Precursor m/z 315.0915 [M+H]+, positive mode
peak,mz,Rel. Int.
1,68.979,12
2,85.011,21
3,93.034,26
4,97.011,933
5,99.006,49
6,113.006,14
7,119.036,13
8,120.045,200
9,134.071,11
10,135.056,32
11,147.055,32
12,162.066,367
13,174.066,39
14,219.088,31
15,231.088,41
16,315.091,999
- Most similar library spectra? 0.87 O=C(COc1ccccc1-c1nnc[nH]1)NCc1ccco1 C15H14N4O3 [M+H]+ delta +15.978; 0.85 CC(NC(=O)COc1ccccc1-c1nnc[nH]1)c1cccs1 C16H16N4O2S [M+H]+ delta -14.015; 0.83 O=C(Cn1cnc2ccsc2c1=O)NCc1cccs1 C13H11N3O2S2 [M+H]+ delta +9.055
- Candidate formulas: C23H10N2 (-0.6 ppm), C15H14N4O2S (+1.5 ppm), C7H19ClN8S2 (-6.5 ppm), C17H12F2N2O2 (-7.8 ppm), C9H14ClF3N6O (-8.7 ppm); 63 CHNOPSFCl formulas within 10 ppm
- Molecular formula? C15H14N4O2S
- Give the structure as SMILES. O=C(COc1cccc(-c2nnc[nH]2)c1)NCc1cccs1
- MS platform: Bruker timsTOF Pro 2
- CE: 20/40/60 eV combined
- CCS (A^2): 182.0
